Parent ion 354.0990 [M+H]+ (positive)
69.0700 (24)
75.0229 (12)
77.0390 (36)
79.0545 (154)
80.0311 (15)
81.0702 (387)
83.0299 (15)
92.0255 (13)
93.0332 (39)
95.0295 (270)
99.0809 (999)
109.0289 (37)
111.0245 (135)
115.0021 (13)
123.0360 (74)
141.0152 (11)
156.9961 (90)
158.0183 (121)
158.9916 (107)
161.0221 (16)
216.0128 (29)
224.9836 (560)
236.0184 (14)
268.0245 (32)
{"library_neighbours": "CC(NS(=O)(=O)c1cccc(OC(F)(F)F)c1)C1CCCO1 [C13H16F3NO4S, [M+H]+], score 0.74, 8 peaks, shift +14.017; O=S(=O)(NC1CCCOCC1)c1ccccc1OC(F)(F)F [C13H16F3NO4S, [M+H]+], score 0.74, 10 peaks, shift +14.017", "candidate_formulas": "C14H18F3NO4S (+2.4 ppm), C15H12ClN9 (+3.7 ppm), C9H19ClF3N5O2S (+4.9 ppm), C18H21Cl2NO2 (-9.1 ppm); 98 CHNOPSFCl formulas within 10 ppm", "formula": "C14H18F3NO4S", "fragments": "268.0245 C9H9F3NO3S+, 224.9836 C7H4F3O3S+, 123.0360 C3H9NO2S+, 99.0809 C6H11O+, 93.0332 C6H5O+, 81.0702 C6H9+, 79.0545 C6H7+, 77.0390 C6H5+", "smiles": "CN(CC1CCOCC1)S(=O)(=O)c1ccccc1OC(F)(F)F", "instrument": "Bruker timsTOF Pro 2", "collision_energy": "40 eV", "ccs": "165.8"}
